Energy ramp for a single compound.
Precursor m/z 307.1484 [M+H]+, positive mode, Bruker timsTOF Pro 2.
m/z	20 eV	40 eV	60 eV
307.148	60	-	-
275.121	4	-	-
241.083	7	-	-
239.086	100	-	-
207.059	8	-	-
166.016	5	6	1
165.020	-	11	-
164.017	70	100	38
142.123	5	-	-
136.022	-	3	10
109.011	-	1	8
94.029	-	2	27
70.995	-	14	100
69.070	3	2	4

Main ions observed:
239.086 C11H15N2O2S+; 164.017 C8H6NOS+
What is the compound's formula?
C16H22N2O2S
What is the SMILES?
C(c1csc(-c2ccco2)n1)N(CCOC)C(C)C1CC1
